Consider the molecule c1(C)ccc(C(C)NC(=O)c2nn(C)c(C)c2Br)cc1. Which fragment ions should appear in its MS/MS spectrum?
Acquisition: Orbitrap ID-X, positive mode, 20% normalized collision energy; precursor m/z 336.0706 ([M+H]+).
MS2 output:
119.085:680[C9H11+] 200.966:290[C6H6BrN2O+] 217.993:999[C6H9BrN3O+]
